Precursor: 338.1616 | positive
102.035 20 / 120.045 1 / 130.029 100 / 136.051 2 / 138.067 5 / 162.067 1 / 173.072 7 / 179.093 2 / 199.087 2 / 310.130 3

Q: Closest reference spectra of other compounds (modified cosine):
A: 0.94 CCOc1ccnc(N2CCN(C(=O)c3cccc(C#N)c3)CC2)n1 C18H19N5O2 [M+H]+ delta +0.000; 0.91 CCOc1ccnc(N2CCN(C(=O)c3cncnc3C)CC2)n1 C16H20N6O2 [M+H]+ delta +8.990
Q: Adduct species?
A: [M+H]+
Q: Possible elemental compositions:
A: C18H19N5O2 (+1.3 ppm), C14H24FNO7 (+1.9 ppm), C16H24N3O3P (-3.6 ppm), C14H27NO6S (-4.7 ppm), C16H29Cl2NO2 (-9.5 ppm); 38 CHNOPSFCl formulas within 10 ppm
Q: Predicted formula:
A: C18H19N5O2
Q: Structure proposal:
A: CCOc1ccnc(N2CCN(C(=O)c3ccc(C#N)cc3)CC2)n1
Q: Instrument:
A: Bruker timsTOF Pro 2
Q: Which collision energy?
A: 40 eV
Q: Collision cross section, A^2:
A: 186.2
